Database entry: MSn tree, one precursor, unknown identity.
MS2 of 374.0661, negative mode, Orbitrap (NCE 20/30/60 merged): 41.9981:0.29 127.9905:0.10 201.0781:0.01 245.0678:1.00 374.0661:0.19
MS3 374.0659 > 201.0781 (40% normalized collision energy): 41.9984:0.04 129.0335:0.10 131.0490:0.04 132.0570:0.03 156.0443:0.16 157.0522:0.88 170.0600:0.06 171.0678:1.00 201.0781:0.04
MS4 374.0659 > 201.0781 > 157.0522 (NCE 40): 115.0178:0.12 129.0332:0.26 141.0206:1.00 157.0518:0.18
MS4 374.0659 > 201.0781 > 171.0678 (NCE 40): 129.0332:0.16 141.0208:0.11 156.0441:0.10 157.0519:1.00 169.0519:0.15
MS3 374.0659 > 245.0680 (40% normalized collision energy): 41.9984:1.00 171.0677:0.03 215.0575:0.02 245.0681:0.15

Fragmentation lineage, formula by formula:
C16H13ClN5O4- -(C6H4ClNO3)-> C10H9N4O- -(CH2O)-> C9H7N4-
C16H13ClN5O4- -(C5H4ClNO)-> C11H9N4O3-
1. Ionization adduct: [M-H]-
2. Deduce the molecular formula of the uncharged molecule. C16H14ClN5O4
3. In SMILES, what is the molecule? Cn1c(=O)[nH]c(=O)c2cc(C(=O)NCCOc3ncccc3Cl)cnc21
